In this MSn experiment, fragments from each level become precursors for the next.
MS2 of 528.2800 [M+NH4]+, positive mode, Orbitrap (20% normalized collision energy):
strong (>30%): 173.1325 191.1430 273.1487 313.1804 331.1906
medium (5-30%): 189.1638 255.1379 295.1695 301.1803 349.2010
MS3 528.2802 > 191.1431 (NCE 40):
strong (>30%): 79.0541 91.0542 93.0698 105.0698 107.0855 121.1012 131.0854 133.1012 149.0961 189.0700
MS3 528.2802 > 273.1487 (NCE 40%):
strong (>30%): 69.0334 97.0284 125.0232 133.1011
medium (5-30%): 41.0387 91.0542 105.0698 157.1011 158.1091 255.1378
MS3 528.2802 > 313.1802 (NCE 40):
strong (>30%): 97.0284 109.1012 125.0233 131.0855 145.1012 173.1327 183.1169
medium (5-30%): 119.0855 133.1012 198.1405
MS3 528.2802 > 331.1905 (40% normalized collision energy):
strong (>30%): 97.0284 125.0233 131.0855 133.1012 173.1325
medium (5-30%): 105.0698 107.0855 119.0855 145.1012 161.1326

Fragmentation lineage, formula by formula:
C26H42NO10+ -(C13H23NO9)-> C13H19O+
C26H42NO10+ -(C9H21NO7)-> C17H21O3+
C26H42NO10+ -(C6H17NO7)-> C20H25O3+
C26H42NO10+ -(C6H15NO6)-> C20H27O4+
1. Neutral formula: C26H38O10
2. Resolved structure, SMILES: CC1(CO)C(OC2OC(CO)C(O)C(O)C2O)CCC2(C)C(C(=O)CC3=CCOC3=O)C(=C)CCC12
